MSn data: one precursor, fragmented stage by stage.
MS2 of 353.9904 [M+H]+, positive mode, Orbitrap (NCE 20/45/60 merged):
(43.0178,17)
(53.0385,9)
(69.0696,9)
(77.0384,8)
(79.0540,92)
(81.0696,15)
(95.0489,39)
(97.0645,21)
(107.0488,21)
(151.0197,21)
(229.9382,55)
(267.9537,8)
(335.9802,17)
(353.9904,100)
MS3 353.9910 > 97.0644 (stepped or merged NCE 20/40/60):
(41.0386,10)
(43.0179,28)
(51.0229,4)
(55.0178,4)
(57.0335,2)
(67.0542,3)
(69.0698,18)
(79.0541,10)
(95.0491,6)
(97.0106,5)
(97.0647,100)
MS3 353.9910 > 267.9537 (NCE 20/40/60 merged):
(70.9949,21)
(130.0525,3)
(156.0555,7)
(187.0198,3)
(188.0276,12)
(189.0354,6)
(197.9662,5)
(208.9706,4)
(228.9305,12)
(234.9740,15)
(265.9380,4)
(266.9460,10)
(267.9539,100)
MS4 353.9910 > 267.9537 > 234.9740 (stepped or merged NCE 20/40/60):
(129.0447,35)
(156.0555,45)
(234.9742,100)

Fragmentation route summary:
C13H13BrN3O2S+ -(C7H4BrN3OS)-> C6H9O+
C13H13BrN3O2S+ -(C4H6O2)-> C9H7BrN3S+ -(HS)-> C9H6BrN3+
{"formula": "C13H12BrN3O2S", "smiles": "O=C1OC(CSc2nc3ncc(Br)cc3[nH]2)CC12CC2"}
